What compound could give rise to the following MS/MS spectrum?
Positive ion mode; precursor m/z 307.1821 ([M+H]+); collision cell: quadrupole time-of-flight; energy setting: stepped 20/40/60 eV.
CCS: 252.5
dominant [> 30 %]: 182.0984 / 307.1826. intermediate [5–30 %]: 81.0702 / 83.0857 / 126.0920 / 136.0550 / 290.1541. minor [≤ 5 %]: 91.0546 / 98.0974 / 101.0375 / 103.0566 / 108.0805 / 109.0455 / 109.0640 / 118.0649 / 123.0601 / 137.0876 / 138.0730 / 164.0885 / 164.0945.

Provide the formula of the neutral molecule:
C17H23FN2O2
Which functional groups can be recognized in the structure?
amide, primary amine, benzene ring, morpholine, aryl fluoride
Compound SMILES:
NC1CCCC(C(=O)N2CCOC(c3cccc(F)c3)C2)C1
